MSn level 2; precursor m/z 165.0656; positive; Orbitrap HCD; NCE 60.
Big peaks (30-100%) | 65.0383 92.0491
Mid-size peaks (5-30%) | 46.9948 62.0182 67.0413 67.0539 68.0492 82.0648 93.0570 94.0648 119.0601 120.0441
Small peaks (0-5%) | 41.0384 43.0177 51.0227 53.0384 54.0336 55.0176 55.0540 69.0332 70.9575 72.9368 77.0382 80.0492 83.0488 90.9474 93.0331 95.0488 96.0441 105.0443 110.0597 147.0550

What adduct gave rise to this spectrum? [M+H]+
Top-ranked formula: C8H8N2O2
Which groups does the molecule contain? carboxylic acid, pyrimidine
Translate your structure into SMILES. O=C(O)c1cncnc1C1CC1
